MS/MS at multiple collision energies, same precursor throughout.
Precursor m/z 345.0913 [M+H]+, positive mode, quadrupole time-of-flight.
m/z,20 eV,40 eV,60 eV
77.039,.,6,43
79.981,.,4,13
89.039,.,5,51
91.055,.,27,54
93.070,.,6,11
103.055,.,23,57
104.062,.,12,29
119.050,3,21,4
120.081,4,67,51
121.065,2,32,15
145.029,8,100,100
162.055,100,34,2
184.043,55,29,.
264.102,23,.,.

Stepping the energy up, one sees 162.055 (C9H8NO2+) lose its lead to 145.029 (C9H5O2+).
{"fragments": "264.102 C17H14NO2+; 184.043 C8H10NO2S+; 162.055 C9H8NO2+; 145.029 C9H5O2+; 120.081 C8H10N+; 119.050 C8H7O+; 104.062 C8H8+; 103.055 C8H7+", "formula": "C17H16N2O4S", "smiles": "CC(NC(=O)c1cc2ccccc2o1)c1ccc(S(N)(=O)=O)cc1"}
